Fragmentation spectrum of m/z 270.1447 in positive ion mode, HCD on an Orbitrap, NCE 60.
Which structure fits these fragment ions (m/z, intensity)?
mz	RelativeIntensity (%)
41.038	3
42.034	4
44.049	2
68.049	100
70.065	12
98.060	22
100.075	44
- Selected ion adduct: [M+H]+
- Composition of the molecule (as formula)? C12H19N3O4
- Propose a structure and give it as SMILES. COC1CC(C(N)=O)N(C(=O)C2CC(=O)N(C)C2)C1
